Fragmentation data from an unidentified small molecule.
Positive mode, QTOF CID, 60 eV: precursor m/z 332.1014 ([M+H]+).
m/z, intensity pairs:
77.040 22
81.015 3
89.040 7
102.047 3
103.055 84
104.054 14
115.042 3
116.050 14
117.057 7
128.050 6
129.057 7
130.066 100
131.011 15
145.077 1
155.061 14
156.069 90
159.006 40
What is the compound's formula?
C17H12F3N3O
Structure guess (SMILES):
O=C(NCc1ccccc1-n1ccnc1)c1c(F)cc(F)cc1F
